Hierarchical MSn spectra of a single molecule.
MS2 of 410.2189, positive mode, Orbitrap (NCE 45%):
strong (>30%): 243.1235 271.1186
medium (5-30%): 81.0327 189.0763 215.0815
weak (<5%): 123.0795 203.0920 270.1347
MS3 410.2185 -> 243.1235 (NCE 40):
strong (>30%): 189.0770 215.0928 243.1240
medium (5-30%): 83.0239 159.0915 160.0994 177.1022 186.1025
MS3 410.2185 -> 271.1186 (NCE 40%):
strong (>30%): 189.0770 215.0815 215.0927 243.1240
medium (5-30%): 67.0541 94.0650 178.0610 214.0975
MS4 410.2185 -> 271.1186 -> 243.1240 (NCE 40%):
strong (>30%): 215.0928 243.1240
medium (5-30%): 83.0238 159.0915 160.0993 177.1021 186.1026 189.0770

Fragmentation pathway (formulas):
C22H28N5O3+ -(C9H13NO2)-> C13H15N4O+
C22H28N5O3+ -(C8H13NO)-> C14H15N4O2+ -(CO)-> C13H15N4O+
1. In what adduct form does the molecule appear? [M+H]+
2. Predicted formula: C22H27N5O3
3. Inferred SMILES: Cc1noc(-c2ccc(N3CCCC(C(=O)NC(C)CCc4ccco4)C3)nc2)n1
